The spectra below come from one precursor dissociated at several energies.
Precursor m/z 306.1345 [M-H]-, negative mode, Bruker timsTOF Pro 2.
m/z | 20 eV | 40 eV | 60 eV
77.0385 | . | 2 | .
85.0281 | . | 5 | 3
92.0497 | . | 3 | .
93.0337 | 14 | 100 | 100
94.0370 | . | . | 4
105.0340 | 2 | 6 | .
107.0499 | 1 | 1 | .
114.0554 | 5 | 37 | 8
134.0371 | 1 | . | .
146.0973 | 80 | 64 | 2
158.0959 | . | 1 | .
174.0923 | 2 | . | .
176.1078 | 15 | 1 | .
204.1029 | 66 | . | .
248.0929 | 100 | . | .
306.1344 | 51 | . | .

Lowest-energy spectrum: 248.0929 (C13H14NO4-) on top. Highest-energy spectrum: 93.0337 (C6H5O-) on top.
Formula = C16H21NO5
Smiles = CC1(C(=O)O)CN(C(=O)C(Oc2ccccc2)C(C)(C)O)C1
